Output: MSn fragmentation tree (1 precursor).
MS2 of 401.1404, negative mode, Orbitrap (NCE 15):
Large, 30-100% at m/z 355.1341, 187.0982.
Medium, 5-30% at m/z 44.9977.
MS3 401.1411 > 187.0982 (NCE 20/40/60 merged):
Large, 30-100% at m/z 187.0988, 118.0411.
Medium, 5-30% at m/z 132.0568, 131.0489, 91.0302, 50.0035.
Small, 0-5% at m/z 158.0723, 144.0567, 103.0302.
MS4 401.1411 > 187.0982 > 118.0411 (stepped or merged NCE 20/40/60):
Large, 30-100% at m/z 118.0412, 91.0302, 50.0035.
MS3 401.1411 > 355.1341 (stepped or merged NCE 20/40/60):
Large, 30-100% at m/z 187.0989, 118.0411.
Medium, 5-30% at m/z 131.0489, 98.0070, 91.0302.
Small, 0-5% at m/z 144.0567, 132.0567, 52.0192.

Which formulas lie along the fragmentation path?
C18H21N6O3S- -(CH2O2)-> C17H19N6OS-
Ionized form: [M+HCOO]-. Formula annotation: C17H20N6OS. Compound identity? 4-(5-cyanopyridin-2-yl)-N-[1-(4-methyl-1,3-thiazol-2-yl)ethyl]piperazine-1-carboxamide. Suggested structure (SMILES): Cc1csc(C(C)NC(=O)N2CCN(c3ccc(C#N)cn3)CC2)n1.
